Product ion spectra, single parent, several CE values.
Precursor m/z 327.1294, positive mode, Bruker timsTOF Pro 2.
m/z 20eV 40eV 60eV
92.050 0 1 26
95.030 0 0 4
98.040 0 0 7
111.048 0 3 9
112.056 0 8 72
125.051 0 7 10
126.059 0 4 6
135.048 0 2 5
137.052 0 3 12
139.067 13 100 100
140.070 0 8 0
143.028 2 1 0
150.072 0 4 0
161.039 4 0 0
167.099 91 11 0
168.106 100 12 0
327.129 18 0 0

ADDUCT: [M+H]+
FRAGMENTS: 167.099 C9H12FN2+; 139.067 C7H8FN2+; 137.052 C7H6FN2+; 125.051 C6H6FN2+; 112.056 C6H7FN+; 92.050 C6H6N+
FORMULA: C14H19FN4O2S
SMILES: CCCNc1cccc(F)c1NS(=O)(=O)c1cn(C)c(C)n1
